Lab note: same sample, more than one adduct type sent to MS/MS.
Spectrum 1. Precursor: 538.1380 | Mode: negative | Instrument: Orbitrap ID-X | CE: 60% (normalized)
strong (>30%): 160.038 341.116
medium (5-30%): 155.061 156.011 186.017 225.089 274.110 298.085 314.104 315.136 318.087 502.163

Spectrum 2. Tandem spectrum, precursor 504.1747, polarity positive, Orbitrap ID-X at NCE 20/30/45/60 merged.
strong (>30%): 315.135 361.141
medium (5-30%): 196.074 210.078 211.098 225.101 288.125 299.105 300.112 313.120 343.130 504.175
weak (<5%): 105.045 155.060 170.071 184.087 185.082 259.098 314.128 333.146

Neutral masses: 503.1686 from 538.1380 as [M+Cl]-; 503.1674 from 504.1747 as [M+H]+.
{"formula": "C26H20F3N7O", "fragments": "from the [M+Cl]- precursor, 502.163 C26H19F3N7O-, 341.116 C19H13N6O-, 315.136 C18H15N6-, 314.104 C18H12N5O-, 225.089 C11H9N6-", "name": "NVP-BHG712", "smiles": "c1ccncc1-c1nc(Nc2cc(C(=O)Nc3cccc(C(F)(F)F)c3)ccc2C)c2cnn(C)c2n1"}
